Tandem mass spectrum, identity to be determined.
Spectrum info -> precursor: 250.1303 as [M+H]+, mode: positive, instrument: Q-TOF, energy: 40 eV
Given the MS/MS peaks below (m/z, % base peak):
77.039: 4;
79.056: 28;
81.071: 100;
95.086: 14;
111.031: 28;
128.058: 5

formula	C11H15N5O2
groups	amide
smiles	C(N)(=O)c1[nH]nnc1NC(=O)CC1C=CCCC1
